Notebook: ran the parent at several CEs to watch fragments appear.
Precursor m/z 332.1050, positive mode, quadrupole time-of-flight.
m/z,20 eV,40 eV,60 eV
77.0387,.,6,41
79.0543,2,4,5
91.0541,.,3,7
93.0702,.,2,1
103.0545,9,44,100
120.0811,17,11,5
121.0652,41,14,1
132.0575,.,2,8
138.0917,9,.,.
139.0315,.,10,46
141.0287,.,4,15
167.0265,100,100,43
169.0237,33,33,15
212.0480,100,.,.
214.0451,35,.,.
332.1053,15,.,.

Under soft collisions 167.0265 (C9H8ClO+) leads; under hard collisions 103.0545 (C8H7+) leads.
Adduct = [M+H]+
Fragments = 212.0480 C10H11ClNO2+; 167.0265 C9H8ClO+; 139.0315 C8H8Cl+; 121.0652 C8H9O+; 120.0811 C8H10N+; 103.0545 C8H7+; 77.0387 C6H5+
Formula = C18H18ClNO3
Smiles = c12cc(Cl)cc(CC(=O)NC(CO)c3ccccc3)c1OCC2
